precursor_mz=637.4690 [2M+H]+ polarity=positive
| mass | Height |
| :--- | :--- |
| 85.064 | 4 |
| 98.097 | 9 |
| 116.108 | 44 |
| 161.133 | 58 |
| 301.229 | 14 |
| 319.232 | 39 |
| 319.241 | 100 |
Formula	C19H30N2O2
Rdbe	6
Smiles	c1(CNC(=O)N(C)CC2CC(O)C2)ccc(C(C)(C)CC)cc1
Instrument	Bruker timsTOF Pro 2
Collision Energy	40 eV
Ccs	268.2
